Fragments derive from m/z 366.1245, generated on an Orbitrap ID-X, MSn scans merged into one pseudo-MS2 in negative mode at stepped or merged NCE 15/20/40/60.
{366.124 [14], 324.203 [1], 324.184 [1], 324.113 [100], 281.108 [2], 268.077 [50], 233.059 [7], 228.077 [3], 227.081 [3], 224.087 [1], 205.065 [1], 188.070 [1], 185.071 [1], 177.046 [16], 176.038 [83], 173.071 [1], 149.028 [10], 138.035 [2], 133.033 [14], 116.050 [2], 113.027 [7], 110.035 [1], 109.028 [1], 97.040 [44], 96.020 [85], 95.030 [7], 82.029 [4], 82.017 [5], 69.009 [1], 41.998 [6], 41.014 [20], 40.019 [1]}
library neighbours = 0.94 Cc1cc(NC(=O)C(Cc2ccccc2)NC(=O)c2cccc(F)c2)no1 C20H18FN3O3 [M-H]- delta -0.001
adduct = [M-H]-
formula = C20H18FN3O3
fragments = 324.113 C18H15FN3O2-, 233.059 C16H9O2-, 133.033 C8H4FN-, 97.040 C4H5N2O-, 95.030 C6H4F-, 82.029 C4H4NO-, 82.017 C3H2N2O-, 41.998 CNO-
smiles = O=C(Nc1cc(C)on1)C(Cc1ccccc1)NC(=O)c1ccc(F)cc1
